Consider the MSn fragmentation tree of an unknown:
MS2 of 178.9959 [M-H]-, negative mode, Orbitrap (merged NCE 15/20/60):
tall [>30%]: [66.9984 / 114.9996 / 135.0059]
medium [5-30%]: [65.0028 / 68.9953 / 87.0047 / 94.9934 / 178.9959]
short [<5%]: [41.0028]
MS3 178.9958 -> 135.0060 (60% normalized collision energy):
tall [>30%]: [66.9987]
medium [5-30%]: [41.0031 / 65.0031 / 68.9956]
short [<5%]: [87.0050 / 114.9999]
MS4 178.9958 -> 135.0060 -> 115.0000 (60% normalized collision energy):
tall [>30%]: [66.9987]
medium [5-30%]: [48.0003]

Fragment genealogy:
C6H2F3O3- -(CO2)-> C5H2F3O- -(FH)-> C5HF2O-
FORMULA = C6H3F3O3
SMILES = O=C(O)c1ccc(C(F)(F)F)o1
